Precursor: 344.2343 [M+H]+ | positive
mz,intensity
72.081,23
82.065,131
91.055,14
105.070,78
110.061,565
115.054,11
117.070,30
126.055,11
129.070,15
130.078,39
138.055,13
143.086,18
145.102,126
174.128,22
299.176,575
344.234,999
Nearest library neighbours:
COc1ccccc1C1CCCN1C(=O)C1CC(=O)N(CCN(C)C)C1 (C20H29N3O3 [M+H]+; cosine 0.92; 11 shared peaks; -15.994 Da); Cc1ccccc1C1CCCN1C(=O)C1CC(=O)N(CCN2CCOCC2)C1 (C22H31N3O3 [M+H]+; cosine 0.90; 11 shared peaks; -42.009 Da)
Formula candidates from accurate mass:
C17H30FN3O3 (-0.3 ppm), C18H34NO3P (-1.8 ppm), C20H29N3O2 (+3.0 ppm), C17H30F5N (-8.2 ppm); 19 CHNOPSFCl formulas within 10 ppm
Based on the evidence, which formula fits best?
C20H29N3O2
Assigned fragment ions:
299.176 C18H23N2O2+, 145.102 C11H13+, 130.078 C10H10+, 110.061 C6H8NO+, 105.070 C8H9+, 82.065 C5H8N+
Identified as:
1-[2-(dimethylamino)ethyl]-4-[2-(2-methylphenyl)pyrrolidine-1-carbonyl]pyrrolidin-2-one
What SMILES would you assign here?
Cc1ccccc1C1CCCN1C(=O)C1CC(=O)N(CCN(C)C)C1
Instrument:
Bruker timsTOF Pro 2
Which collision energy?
20/40/60 eV combined
CCS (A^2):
183.9
